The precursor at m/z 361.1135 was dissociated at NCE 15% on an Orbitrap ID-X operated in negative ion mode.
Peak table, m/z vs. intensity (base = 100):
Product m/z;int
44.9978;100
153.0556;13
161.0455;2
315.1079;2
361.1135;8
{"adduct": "[M+HCOO]-", "formula": "C14H20O8", "name": "vanilloloside", "smiles": "COc1cc(CO)ccc1OC1OC(CO)C(O)C(O)C1O"}
